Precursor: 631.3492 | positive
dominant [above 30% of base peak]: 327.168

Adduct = [2M+Na]+
Formula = C17H24N2O3
Instrument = Bruker timsTOF Pro 2
Collision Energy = 20/40/60 eV combined
Ccs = 245.9
